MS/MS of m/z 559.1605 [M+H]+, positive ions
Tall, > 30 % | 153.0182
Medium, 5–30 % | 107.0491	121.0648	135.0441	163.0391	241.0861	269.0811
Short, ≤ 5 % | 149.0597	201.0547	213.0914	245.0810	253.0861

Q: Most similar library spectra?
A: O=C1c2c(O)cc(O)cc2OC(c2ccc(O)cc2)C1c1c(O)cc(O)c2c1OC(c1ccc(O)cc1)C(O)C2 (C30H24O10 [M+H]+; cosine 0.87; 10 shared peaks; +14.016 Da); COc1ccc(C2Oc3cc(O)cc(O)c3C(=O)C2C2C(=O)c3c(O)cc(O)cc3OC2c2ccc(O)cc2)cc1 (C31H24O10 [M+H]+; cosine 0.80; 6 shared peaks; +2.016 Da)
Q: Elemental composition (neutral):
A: C31H26O10
Q: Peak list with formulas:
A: 163.0391 C9H7O3+, 153.0182 C7H5O4+, 107.0491 C7H7O+
Q: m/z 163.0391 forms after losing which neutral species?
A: C22H20O7
Q: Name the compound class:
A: Pyranoisoflavonoids
Q: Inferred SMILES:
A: COc1ccc(C2Oc3cc(O)cc(O)c3C(=O)C2c2c(O)cc3c(c2O)CC(O)C(c2ccc(O)cc2)O3)cc1
Q: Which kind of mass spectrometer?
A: Orbitrap ID-X
Q: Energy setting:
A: NCE 60
